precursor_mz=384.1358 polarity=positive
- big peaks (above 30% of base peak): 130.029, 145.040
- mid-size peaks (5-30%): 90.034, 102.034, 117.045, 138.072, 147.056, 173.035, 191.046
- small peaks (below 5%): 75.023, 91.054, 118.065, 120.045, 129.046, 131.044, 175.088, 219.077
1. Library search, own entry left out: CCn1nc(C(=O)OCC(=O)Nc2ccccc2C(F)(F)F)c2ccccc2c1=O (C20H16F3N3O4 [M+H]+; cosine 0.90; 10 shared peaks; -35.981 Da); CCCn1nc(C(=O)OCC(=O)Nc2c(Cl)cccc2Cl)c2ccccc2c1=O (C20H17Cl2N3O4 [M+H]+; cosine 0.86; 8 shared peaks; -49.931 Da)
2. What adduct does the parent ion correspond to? [M+H]+
3. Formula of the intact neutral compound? C20H18FN3O4
4. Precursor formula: C20H19FN3O4+
5. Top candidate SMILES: CCn1nc(C(=O)OC(C)C(=O)Nc2ccccc2F)c2ccccc2c1=O
6. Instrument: Bruker timsTOF Pro 2
7. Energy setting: 60 eV
8. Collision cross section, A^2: 194.0
